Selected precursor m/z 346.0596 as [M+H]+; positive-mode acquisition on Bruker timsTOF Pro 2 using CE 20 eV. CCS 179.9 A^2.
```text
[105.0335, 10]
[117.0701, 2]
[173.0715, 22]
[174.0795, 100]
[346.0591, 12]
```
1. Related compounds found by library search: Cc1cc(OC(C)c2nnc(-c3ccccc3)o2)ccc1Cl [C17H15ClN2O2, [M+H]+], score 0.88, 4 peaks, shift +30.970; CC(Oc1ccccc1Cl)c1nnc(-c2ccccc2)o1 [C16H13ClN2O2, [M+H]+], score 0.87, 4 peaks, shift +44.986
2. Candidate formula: C16H12ClN3O4
3. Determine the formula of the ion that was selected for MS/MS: C16H13ClN3O4+
4. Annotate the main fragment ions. 173.0715 C10H9N2O+
5. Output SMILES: CC(Oc1ccc([N+](=O)[O-])cc1Cl)c1nnc(-c2ccccc2)o1
6. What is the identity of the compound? 2-[1-(2-chloro-4-nitrophenoxy)ethyl]-5-phenyl-1,3,4-oxadiazole
